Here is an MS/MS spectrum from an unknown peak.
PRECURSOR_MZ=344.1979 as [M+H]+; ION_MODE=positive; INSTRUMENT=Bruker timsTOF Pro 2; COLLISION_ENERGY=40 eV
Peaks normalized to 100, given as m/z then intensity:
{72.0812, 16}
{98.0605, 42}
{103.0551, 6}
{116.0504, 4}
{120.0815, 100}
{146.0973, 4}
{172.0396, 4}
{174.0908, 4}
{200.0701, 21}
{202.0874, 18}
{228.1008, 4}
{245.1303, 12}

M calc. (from [M+H]+): 344.1979 - 1.0073 = 343.1906 Da
Tolerance 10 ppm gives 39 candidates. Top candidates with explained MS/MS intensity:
C19H25N3O3 +3.0 ppm, 100%
C14H26ClN7O +5.5 ppm, 95%
C13H26N7O2P +6.0 ppm, 90%
C14H23F2N7O -7.6 ppm, 93%
C16H27ClFN5 -9.6 ppm, 91%
In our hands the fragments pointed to C19H25N3O3: +3.0 ppm, RDBE 9.
Key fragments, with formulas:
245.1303 C14H17N2O2+, loss of C5H9NO
202.0874 C12H12NO2+, loss of C7H14N2O
200.0701 C12H10NO2+, loss of C7H16N2O
120.0815 C8H10N+, loss of C11H16N2O3; phenylalanine immonium
103.0551 C8H7+, loss of C11H19N3O3
98.0605 C5H8NO+, loss of C14H18N2O2
72.0812 C4H10N+, loss of C15H16N2O3
The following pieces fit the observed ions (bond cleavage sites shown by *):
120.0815 *NC(*)Cc1ccccc1
103.0551 *C(*)Cc1ccccc1
72.0812 *N1CCCC1
Name: 1-methyl-5-oxo-N-[1-oxo-3-phenyl-1-(pyrrolidin-1-yl)propan-2-yl]pyrrolidine-3-carboxamide; Formula: C19H25N3O3; SMILES: CN1CC(C(=O)NC(Cc2ccccc2)C(=O)N2CCCC2)CC1=O
